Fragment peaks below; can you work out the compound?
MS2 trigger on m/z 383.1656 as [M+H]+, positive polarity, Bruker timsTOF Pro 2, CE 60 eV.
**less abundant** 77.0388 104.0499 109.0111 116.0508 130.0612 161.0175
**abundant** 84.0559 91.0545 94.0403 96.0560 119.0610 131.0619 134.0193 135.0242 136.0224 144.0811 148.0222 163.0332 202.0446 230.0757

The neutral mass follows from [M+H]+ as 383.1656 - 1.0073 = 382.1583 Da.
Against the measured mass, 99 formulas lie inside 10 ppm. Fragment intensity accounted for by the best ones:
C16H23FN6O2S -1.0 ppm, 100%
C19H22N6OS +1.9 ppm, 100%
C17H27N4O2PS -2.4 ppm, 96%
Tie-break: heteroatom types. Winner C19H22N6OS (+1.9 ppm, RDBE 12); runner-up C16H23FN6O2S needs more element kinds.
Sub-formulas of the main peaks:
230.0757 C12H12N3S+, loss of C7H11N3O
202.0446 C10H8N3S+, loss of C9H15N3O
161.0175 C8H5N2S+, loss of C11H18N4O
96.0560 C4H6N3+, loss of C15H17N3OS
94.0403 C4H4N3+, loss of C15H19N3OS
84.0559 C3H6N3+, loss of C16H17N3OS
77.0388 C6H5+, loss of C13H18N6OS; phenyl
ID: CC(C)n1nccc1NC(=O)CSc1nc(C2CC2)n(-c2ccccc2)n1  FORMULA: C19H22N6OS
